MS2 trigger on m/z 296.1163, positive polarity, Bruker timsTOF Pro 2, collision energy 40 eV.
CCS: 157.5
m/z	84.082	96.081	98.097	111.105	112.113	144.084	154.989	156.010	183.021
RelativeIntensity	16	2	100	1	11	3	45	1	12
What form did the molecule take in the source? [M+H]+. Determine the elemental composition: C10H16F3N5S. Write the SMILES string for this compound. FC(F)(F)Cn1nnnc1SCCN1CCCCC1. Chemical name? 1-(2-{[1-(2,2,2-trifluoroethyl)-1H-1,2,3,4-tetrazol-5-yl]sulfanyl}ethyl)piperidine.
